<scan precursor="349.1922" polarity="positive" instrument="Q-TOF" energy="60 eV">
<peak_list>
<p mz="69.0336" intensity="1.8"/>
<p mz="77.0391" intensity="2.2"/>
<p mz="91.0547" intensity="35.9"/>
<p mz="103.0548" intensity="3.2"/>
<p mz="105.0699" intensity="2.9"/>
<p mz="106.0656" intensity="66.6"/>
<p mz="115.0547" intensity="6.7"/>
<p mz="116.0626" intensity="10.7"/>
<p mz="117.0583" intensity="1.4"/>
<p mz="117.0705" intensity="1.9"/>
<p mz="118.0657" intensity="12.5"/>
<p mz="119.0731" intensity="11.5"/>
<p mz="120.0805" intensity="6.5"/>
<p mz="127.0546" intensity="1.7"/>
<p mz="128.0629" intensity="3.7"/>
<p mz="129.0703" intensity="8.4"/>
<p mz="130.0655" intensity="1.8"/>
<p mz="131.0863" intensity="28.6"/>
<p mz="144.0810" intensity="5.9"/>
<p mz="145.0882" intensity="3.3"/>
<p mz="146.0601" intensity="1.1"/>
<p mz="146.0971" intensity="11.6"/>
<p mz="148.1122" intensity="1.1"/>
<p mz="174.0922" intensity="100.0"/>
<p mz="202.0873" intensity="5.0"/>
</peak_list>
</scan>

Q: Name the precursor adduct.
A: [M+H]+
Q: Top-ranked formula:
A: C22H24N2O2
Q: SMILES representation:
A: N1(c2ccc(CC(=O)N3CCC(c4ccccc4)C3)cc2)CCCC1=O
